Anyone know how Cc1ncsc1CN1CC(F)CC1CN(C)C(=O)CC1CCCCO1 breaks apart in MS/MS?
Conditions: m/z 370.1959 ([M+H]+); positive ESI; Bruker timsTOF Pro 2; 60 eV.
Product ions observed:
+++, above 30% of base peak: 112.022 [C5H6NS+]
++, 5-30%: 85.011; 102.072 [C5H9FN+]
+, below 5%: 85.066 [C5H9O+]
